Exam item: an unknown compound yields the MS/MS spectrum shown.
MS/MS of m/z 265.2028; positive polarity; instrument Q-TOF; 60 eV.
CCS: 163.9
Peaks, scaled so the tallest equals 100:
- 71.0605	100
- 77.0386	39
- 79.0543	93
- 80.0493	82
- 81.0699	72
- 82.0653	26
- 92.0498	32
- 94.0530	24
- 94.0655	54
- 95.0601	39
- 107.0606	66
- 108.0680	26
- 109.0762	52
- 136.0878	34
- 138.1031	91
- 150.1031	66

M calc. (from [M+H]+): 265.2028 - 1.0073 = 264.1955 Da
10 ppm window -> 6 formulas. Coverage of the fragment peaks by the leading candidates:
C14H24N4O +1.9 ppm, 100%
C12H29N2O2P -4.3 ppm, 22%
C7H21FN10 +7.8 ppm, 35%
The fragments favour C14H24N4O (+1.9 ppm; RDBE 5).
What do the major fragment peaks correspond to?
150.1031 C8H12N3+, loss of C6H13NO
138.1031 C7H12N3+, loss of C7H13NO
109.0762 C6H9N2+, loss of C8H16N2O
107.0606 C6H7N2+, loss of C8H18N2O
94.0655 C6H8N+, loss of C8H17N3O
81.0699 C6H9+, loss of C8H16N4O
80.0493 C5H6N+, loss of C9H19N3O
79.0543 C6H7+, loss of C8H18N4O
77.0386 C6H5+, loss of C8H20N4O
Substructure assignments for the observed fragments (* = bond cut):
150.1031 *Cc1cc(C)nc(N(C)C)n1
138.1031 *c1cc(C)nc(N(C)C)n1
109.0762 *Cc1cc(C)nc(*)n1
107.0606 *Cc1cc(C)nc(*)n1
Pretty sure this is [1-({[2-(dimethylamino)-6-methylpyrimidin-4-yl]methyl}amino)cyclopentyl]methanol, C14H24N4O, SMILES Cc1cc(CNC2(CO)CCCC2)nc(N(C)C)n1.
